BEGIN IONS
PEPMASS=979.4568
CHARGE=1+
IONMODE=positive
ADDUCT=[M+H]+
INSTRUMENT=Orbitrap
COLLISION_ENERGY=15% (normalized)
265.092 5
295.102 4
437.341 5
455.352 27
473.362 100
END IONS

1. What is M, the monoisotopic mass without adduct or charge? 978.4494
2. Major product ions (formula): 473.362 C30H49O4+, 455.352 C30H47O3+, 437.341 C30H45O2+
3. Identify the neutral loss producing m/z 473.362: C16H26O16S
4. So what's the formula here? C46H74O20S
5. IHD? 10
6. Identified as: Bacopaside I
7. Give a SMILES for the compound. CC(C)=CC1COC23CC4(CO2)C(CCC2C5(C)CCC(OC6OCC(O)C(OC7OC(COS(=O)(=O)O)C(O)C(O)C7O)C6OC6OC(CO)C(O)C6O)C(C)(C)C5CCC24C)C3C1(C)O
